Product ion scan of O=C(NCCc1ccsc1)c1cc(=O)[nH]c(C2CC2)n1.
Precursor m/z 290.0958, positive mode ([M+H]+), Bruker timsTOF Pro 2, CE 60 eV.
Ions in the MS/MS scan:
65.038:6 67.054:32 68.013:5[C3H2NO+] 68.049:32 70.995:4 77.038:64 78.046:23 85.011:15[C4H5S+] 109.011:6[C6H5S+] 111.027:100[C6H7S+] 113.022:6 135.056:6[C7H7N2O+]
